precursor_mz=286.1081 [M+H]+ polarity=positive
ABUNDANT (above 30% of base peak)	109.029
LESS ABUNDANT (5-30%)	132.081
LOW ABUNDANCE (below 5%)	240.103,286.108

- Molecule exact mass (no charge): 285.1001
- Which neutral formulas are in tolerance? C8H17ClFN5O3 (+1.5 ppm), C17H11N5 (-2.2 ppm), C16H15NO4 (+2.5 ppm), C8H19N3O6S (+4.8 ppm), C9H12FN7O3 (+7.9 ppm); 31 CHNOPSFCl formulas within 10 ppm
- Which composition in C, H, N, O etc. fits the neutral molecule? C16H15NO4
- Identify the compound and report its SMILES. Cc1occc1C(=O)N1Cc2ccccc2CC1C(=O)O
- Instrument: Bruker timsTOF Pro 2
- Energy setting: 20 eV
- CCS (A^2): 161.7
